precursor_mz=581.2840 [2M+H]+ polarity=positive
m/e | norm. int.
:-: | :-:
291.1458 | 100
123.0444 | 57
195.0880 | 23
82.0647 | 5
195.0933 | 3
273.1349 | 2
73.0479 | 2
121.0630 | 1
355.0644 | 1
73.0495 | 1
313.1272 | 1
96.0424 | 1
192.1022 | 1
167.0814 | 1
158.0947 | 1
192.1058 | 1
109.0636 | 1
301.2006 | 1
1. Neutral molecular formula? C14H18N4O3
2. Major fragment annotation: 291.1458 C14H19N4O3+; 195.0880 C8H11N4O2+; 123.0444 C7H7O2+
3. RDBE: 8
4. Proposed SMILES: Cc1cc(C)c(C(=O)N2CCC(O)(Cn3ccnn3)C2)o1
5. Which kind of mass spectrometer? Bruker timsTOF Pro 2
6. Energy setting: stepped 20/40/60 eV
7. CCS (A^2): 225.1
